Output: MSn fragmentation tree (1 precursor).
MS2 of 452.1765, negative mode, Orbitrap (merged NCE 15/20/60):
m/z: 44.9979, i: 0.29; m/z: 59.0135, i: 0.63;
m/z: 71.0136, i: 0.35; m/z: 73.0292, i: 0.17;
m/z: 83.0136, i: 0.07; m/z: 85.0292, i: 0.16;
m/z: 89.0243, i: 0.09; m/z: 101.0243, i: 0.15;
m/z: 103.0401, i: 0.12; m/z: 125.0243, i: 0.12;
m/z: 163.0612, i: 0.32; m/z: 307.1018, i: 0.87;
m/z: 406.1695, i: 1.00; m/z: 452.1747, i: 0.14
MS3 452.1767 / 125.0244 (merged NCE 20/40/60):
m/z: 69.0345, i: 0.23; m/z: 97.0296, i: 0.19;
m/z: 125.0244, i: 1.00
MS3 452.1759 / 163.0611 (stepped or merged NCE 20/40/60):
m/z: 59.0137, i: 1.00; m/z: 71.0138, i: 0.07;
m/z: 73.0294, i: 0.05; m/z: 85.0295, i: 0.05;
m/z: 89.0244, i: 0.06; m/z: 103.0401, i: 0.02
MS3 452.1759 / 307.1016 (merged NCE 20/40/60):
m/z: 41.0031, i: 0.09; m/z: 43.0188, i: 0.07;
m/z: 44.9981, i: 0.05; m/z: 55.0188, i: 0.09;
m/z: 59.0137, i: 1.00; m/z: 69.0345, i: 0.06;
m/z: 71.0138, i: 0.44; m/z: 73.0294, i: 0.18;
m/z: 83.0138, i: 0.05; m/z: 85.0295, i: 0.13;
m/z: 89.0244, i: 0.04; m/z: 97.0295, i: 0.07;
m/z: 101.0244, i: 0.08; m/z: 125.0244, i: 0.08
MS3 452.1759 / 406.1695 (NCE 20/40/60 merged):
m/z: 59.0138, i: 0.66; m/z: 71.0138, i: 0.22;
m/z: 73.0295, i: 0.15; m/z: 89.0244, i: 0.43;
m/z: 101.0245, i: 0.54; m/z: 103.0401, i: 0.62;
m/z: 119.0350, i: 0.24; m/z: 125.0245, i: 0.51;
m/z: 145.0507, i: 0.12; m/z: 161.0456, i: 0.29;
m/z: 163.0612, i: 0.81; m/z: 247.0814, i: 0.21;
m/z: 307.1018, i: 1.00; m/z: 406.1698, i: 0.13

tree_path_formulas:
C18H30NO12-, minus C12H25NO9 gives C6H5O3-
C18H30NO12-, minus C12H19NO7 gives C6H11O5-
C18H30NO12-, minus C6H11NO3 gives C12H19O9-
C18H30NO12-, minus CH2O2 gives C17H28NO10-
{"adduct": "[M+HCOO]-", "formula": "C17H29NO10", "class": "Organic oxygen compounds > Organooxygen compounds > Carbohydrates and carbohydrate conjugates", "smiles": "C1(C)OC(OCC2OC(OC(C#N)C(C)C)C(O)C(O)C2O)C(O)C(O)C1O"}
